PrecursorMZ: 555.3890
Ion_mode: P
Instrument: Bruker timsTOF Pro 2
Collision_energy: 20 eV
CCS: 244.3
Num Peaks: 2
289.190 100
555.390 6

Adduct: [2M+Na]+
Neutral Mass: 266.1994
Formula: C15H26N2O2
Fragments: 289.190 C15H26N2NaO2+
Rdbe: 4
